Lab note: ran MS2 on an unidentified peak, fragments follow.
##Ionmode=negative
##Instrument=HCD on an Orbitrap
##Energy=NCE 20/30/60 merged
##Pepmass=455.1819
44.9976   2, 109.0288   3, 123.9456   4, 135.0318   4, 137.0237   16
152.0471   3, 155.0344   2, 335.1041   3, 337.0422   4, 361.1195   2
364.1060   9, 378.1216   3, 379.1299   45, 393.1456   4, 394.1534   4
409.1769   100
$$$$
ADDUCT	[M+HCOO]-
FORMULA	C23H26N2O5
SMILES	COc1cc(C(=O)Nc2ccc3c(c2)N(C(=O)C2CC2)CCC3)cc(OC)c1OC
